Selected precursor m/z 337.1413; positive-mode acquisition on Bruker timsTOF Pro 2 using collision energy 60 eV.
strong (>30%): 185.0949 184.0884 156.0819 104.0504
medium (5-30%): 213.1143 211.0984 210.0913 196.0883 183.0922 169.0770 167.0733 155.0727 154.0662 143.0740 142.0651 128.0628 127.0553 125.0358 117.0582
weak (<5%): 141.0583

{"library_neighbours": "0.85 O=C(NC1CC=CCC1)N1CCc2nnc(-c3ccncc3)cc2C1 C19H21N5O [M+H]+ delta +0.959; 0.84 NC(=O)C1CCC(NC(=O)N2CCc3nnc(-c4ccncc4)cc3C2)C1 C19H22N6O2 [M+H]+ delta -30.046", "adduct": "[M+H]+", "formula": "C17H16N6O2", "fragments": "184.0884 C11H10N3+, 125.0358 C5H5N2O2+, 104.0504 C7H6N+", "smiles": "Cn1cc(C(=O)N2CCc3nnc(-c4ccncc4)cc3C2)[nH]c1=O", "name": "1-methyl-4-[3-(pyridin-4-yl)-5H,6H,7H,8H-pyrido[4,3-c]pyridazine-6-carbonyl]-2,3-dihydro-1H-imidazol-2-one"}
